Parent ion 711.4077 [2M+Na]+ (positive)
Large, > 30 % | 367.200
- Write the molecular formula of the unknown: C20H28N2O3
- MS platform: Bruker timsTOF Pro 2
- Collision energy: 40 eV
- Collision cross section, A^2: 261.3
